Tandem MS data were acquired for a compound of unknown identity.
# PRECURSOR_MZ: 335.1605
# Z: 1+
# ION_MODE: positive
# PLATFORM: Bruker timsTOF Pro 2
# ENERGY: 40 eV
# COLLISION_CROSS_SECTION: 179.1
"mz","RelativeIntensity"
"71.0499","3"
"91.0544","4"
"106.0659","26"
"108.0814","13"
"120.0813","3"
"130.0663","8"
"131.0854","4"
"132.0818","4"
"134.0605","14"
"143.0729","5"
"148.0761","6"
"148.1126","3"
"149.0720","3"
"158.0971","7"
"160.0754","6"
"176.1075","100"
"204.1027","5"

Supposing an [M+H]+ ion, M works out to 335.1605 - 1.0073 = 334.1532 Da.
Elemental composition C17H22N2O5 (+1.1 ppm, RDBE 8), picked from 50 formulas within 10 ppm.
Assigned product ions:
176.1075 C11H14NO+, loss of C6H9NO4
160.0754 C10H10NO+, loss of C7H13NO4
158.0971 C11H12N+, loss of C6H11NO5
148.0761 C9H10NO+, loss of C8H13NO4
143.0729 C10H9N+, loss of C7H14NO5
134.0605 C8H8NO+, loss of C9H15NO4
130.0663 C9H8N+, loss of C8H15NO5
108.0814 C7H10N+, loss of C10H13NO5
106.0659 C7H8N+, loss of C10H15NO5
The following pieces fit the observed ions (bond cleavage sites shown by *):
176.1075 *c1cccc(CNC(=O)C(*)(C)C)c1
What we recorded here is 2,2-dimethyl-2-({[3-(oxolane-2-amido)phenyl]methyl}carbamoyl)acetic acid, with formula C17H22N2O5 and SMILES CC(C)(C(=O)O)C(=O)NCc1cccc(NC(=O)C2CCCO2)c1.
